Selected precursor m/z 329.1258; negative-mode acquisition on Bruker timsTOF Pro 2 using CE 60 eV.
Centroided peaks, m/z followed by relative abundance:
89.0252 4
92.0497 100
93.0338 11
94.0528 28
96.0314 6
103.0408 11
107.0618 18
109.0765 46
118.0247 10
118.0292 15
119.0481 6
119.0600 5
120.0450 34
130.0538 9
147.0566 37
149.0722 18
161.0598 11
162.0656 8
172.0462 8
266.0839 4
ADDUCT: [M-H]-
NEUTRAL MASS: 330.1328
PRECURSOR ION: C16H17N4O4-
FRAGMENTS: 149.0722 C8H9N2O-, 147.0566 C8H7N2O-, 130.0538 C8H6N2-, 120.0450 C7H6NO-, 118.0292 C7H4NO-, 109.0765 C6H9N2-, 107.0618 C6H7N2-, 92.0497 C6H6N-
FORMULA: C16H18N4O4
RDBE: 10
GROUPS: carboxylic acid; amide; benzene ring; pyrazole
NAME: 2-{[4-(1,3,5-trimethyl-1H-pyrazole-4-amido)phenyl]formamido}acetic acid
SMILES: C(=O)(NCC(=O)O)c1ccc(NC(=O)c2c(C)nn(C)c2C)cc1
